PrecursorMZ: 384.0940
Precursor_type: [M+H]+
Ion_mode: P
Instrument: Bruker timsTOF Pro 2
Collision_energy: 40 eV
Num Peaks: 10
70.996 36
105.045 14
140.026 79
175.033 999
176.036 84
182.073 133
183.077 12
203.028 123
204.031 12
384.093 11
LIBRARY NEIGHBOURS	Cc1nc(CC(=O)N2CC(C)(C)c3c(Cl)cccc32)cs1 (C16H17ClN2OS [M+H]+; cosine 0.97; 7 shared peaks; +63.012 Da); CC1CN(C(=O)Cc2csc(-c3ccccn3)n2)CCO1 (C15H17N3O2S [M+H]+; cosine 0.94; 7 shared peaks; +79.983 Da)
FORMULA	C20H18ClN3OS
SMILES	O=C(Cc1csc(-c2cccnc2)n1)N1CCCCc2cc(Cl)ccc21
